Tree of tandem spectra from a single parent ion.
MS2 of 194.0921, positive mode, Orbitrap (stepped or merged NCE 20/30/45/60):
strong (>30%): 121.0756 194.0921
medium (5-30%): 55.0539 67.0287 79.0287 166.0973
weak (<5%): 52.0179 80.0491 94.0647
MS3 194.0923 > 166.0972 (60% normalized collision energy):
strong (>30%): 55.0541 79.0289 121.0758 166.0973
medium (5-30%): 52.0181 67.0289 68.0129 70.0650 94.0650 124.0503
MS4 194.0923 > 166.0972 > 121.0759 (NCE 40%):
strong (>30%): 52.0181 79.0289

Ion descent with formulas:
C9H12N3O2+ -(CO)-> C8H12N3O+ -(CH3NO)-> C7H9N2+
Adduct	[M+H]+
Formula	C9H11N3O2
Smiles	O=C(O)c1cc(N2CCCC2)ncn1
